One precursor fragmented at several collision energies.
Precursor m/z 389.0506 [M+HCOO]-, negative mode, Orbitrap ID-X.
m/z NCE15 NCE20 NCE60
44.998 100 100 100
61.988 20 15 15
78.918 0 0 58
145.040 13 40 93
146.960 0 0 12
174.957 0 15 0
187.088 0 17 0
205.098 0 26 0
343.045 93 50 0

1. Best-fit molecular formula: C17H17BrN2O
2. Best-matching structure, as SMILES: CCCN1C(=O)c2ccccc2NC1c1ccc(Br)cc1
